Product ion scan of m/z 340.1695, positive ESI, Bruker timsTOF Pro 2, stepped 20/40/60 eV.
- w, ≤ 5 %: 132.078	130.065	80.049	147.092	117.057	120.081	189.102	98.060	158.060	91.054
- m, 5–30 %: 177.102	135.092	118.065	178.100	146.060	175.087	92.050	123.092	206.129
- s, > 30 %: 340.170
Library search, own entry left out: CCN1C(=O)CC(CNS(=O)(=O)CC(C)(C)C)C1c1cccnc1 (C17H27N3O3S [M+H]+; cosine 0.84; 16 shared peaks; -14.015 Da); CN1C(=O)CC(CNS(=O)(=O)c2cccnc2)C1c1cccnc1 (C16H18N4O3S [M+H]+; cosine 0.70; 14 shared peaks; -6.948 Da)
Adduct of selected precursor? [M+H]+
Chemical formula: C16H25N3O3S
Q: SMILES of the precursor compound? CN1C(=O)CC(CNS(=O)(=O)CC(C)(C)C)C1c1cccnc1
